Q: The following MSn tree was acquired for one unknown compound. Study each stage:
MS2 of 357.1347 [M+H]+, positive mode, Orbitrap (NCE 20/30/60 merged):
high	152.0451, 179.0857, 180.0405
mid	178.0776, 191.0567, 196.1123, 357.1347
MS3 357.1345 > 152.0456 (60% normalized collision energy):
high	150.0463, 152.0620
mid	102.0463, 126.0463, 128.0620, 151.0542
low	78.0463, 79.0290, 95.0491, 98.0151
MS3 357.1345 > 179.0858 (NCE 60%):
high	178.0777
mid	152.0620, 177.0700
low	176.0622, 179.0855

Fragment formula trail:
C21H17N4O2+ -(C7H6N4O2)-> C14H11+
{"formula": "C21H16N4O2", "smiles": "c12ccccc1CN(C(=O)c1ccc3[nH]c(=O)[nH]c3n1)Cc1ccccc1-2"}
